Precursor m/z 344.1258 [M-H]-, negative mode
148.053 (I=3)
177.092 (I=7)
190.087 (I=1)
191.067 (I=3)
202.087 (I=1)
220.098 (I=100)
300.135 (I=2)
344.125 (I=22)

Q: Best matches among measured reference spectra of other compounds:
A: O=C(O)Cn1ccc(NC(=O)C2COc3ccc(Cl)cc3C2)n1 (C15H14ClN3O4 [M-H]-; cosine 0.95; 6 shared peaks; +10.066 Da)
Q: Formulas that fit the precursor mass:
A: C17H25ClFNOS (+0.4 ppm), C17H19N3O5 (+1.8 ppm), C17H22ClF2NO2 (+6.8 ppm), C13H20F5N3S (+9.5 ppm); 64 CHNOPSFCl formulas within 10 ppm
Q: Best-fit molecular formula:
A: C17H19N3O5
Q: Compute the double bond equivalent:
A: 10
Q: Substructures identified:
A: carboxylic acid; amide; benzene ring; pyrazole
Q: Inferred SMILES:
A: CCOc1ccc2c(c1)CC(C(=O)Nc1ccn(CC(=O)O)n1)CO2
Q: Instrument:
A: Bruker timsTOF Pro 2
Q: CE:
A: 20 eV
Q: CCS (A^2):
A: 178.3
